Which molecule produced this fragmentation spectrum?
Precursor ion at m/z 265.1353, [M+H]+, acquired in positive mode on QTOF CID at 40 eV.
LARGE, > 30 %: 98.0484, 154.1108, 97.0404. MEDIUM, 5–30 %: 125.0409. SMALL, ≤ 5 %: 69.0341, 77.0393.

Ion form [M+H]+; neutral M computed as 265.1353 - 1.0073 = 264.1280.
Within 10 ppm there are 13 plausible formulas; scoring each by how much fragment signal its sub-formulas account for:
C11H18F2N2O3 -2.0 ppm, 100%
C14H17FN2O2 +2.3 ppm, 100%
C14H20N2OS -6.1 ppm, 100%
C7H14F2N8O +8.2 ppm, 100%
Tie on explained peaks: C14H17FN2O2 vs C11H18F2N2O3. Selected C14H17FN2O2 at +2.3 ppm, RDBE 7.
How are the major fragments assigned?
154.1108 C8H14N2O+, loss of C6H4FO
125.0409 C7H6FO+, loss of C7H12N2O
98.0484 C4H6N2O+, loss of C10H12FO
Fragment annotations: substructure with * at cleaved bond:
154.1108 *Cc1nnc(CC(C)(C)C)o1
125.0409 *COc1ccccc1F
98.0484 *Cc1nnc(C*)o1
Structure: CC(C)(C)Cc1nnc(COc2ccccc2F)o1 (C14H17FN2O2).
